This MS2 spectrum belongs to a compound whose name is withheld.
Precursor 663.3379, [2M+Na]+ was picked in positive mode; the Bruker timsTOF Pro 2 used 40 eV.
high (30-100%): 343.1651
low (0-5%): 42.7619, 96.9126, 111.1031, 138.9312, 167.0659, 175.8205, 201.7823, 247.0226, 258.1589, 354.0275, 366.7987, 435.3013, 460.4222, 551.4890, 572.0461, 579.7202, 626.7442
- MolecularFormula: C17H24N2O4
- Compound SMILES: COCC1CC(OC)CN1C(=O)CCc1ccccc1C(N)=O
- Compound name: 2-{3-[(2S,4R)-4-methoxy-2-(methoxymethyl)pyrrolidin-1-yl]-3-oxopropyl}benzamide
